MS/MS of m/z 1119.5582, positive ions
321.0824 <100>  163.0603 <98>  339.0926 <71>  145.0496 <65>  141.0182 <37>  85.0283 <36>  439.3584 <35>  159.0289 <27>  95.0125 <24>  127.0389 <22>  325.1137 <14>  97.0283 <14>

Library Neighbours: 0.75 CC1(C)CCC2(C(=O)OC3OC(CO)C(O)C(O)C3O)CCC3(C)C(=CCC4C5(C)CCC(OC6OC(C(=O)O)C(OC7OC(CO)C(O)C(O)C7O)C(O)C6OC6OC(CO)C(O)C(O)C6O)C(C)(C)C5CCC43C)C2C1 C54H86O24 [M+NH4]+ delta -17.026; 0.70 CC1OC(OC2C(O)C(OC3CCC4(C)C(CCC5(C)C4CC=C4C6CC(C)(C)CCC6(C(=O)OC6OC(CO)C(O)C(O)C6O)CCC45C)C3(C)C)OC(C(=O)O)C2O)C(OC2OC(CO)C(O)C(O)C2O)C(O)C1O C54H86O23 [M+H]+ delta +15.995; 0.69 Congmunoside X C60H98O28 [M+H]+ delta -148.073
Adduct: [M+H]+
Neutral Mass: 1118.5509
Formula: C54H86O24
Class: Terpene glycosides
Smiles: CC1(C)CCC2(C(=O)OC3OC(CO)C(O)C(O)C3O)CCC3(C)C(=CCC4C5(C)CCC(OC6OC(C(=O)O)C(OC7OC(CO)C(O)C(O)C7O)C(OC7OC(CO)C(O)C(O)C7O)C6O)C(C)(C)C5CCC43C)C2C1
Instrument: Orbitrap ID-X, MSn scans merged into one pseudo-MS2
Collision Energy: NCE 15/20/40/60 merged
